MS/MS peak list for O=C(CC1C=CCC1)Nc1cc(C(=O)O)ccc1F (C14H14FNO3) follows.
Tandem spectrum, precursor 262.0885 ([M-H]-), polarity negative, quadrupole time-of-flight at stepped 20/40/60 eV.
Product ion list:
strong (>30%): 110.0404 [C6H5FN-] 218.0985 [C13H13FNO-]
medium (5-30%): 90.0339 [C6H4N-] 91.0547 [C7H7-] 131.0378 [C8H5NO-] 132.0455 [C8H6NO-] 198.0922 [C13H12NO-] 242.0824 [C14H12NO3-] 262.0885 [C14H13FNO3-]
weak (<5%): 88.0186 [C6H2N-] 89.0260 91.0187 [C6H3O-] 118.0300 [C7H4NO-] 124.0745 150.0346
Collision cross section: 175.0
